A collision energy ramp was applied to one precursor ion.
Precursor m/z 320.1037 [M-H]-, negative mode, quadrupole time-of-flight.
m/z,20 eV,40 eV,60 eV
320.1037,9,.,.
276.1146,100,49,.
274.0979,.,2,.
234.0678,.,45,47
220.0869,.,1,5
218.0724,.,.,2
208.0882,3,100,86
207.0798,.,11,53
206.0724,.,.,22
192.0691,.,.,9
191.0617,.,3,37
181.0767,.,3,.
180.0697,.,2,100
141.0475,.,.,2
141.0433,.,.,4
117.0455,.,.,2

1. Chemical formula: C18H15N3O3
2. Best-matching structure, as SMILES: O=C(O)C1(C(=O)Nc2cccc(-c3nc4ccccc4[nH]3)c2)CC1
